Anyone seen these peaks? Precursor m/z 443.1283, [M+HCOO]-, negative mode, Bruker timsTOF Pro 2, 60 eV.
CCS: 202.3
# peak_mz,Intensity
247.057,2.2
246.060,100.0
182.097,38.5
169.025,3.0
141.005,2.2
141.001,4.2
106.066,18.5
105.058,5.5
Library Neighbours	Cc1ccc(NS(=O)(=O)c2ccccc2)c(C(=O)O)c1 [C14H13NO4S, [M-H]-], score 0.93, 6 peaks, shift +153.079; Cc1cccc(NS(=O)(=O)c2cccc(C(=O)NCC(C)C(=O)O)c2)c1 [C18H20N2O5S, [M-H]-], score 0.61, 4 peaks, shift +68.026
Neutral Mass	398.1300
Formula	C21H22N2O4S
Precursor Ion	C22H23N2O6S-
Fragments	246.060 C13H12NO2S-; 106.066 C7H8N-; 105.058 C7H7N-
Smiles	Cc1ccc(N(CCC(=O)NCc2ccco2)S(=O)(=O)c2ccccc2)cc1
